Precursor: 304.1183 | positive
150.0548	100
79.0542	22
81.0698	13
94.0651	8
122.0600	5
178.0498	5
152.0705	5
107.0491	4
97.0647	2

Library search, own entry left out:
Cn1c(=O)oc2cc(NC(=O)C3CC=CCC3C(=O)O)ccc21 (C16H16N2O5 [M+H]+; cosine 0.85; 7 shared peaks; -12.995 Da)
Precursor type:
[M+H]+
Composition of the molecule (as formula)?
C16H17NO5
Major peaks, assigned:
150.0548 C8H8NO2+, 81.0698 C6H9+, 79.0542 C6H7+
Rings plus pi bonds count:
9
Which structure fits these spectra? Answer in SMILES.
Cc1cc2c(cc1NC(=O)C1CC=CCC1C(=O)O)OCO2
Instrument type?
Orbitrap ID-X
Energy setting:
NCE 60%
